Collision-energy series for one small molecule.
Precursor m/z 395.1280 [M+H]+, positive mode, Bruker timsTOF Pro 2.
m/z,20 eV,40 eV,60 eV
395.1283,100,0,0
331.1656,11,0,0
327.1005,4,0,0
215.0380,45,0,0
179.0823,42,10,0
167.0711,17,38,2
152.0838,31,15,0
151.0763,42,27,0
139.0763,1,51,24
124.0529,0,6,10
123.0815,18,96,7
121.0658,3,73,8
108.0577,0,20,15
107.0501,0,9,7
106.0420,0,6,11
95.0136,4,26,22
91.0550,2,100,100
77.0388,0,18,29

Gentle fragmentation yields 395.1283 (C18H23N2O6S+) as the main ion, while stronger fragmentation makes 91.0550 (C7H7+) the main ion.
fragments	215.0380 C9H11O4S+; 179.0823 C9H11N2O2+; 152.0838 C9H12O2+; 151.0763 C9H11O2+; 139.0763 C8H11O2+; 123.0815 C8H11O+; 121.0658 C8H9O+; 108.0577 C7H8O+
formula	C18H22N2O6S
smiles	COc1cc(S(=O)(=O)N2CCN(C(=O)c3ccco3)CC2)c(OC)cc1C
